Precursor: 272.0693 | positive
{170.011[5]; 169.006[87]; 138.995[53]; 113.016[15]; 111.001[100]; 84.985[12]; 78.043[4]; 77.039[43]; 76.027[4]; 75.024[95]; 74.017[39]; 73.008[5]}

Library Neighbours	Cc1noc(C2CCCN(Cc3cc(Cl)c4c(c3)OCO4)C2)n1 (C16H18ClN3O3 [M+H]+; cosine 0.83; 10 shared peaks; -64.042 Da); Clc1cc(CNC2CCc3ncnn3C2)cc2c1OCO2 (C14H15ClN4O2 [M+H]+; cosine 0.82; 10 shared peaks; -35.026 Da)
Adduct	[M+H]+
Neutral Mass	271.0611
Formula	C12H14ClNO4
Precursor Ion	C12H15ClNO4+
Fragments	169.006 C8H6ClO2+, 111.001 C6H4Cl+, 75.024 C6H3+
Smiles	CN(CCC(=O)O)Cc1cc(Cl)c2c(c1)OCO2
Instrument	Bruker timsTOF Pro 2
Collision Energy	60 eV
Ccs	159.6
